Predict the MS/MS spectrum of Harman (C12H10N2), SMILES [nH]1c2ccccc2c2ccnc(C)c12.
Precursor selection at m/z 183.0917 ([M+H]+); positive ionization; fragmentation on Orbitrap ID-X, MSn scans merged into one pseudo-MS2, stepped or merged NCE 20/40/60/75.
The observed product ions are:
│ m/z (Th) │ int │ Annotation │
│ 63.023 │ 6 │  │
│ 65.038 │ 6 │  │
│ 89.038 │ 9 │  │
│ 115.054 │ 63 │  │
│ 140.049 │ 3 │  │
│ 141.057 │ 2 │  │
│ 142.065 │ 6 │  │
│ 168.068 │ 7 │ C11H8N2+ │
│ 182.083 │ 5 │ C12H10N2+ │
│ 183.091 │ 100 │ C12H11N2+ │
